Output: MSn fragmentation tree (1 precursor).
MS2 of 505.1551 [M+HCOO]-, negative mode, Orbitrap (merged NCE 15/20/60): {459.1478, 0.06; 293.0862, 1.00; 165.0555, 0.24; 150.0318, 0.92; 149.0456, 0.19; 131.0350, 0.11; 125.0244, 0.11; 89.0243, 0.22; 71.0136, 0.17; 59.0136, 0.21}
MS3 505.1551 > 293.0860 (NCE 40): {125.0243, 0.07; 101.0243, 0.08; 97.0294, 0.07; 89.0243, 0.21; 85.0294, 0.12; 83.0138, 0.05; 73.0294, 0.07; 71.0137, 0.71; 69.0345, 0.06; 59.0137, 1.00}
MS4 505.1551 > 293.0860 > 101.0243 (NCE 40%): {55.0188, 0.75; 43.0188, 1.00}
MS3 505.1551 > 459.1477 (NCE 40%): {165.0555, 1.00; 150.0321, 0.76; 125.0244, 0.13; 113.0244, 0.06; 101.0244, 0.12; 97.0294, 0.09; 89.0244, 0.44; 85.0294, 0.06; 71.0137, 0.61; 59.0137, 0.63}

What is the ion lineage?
C21H29O14- -(C10H12O5)-> C11H17O9- -(C7H12O6)-> C4H5O3-
C21H29O14- -(CH2O2)-> C20H27O12-
State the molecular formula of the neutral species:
C20H28O12
What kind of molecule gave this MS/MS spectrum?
Organooxygen compounds / Carbohydrates and carbohydrate conjugates
Assigned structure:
c1(OC)cc(C(C)=O)ccc1OC1OC(COC2OCC(O)C(O)C2O)C(O)C(O)C1O
What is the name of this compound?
Neolloydosin
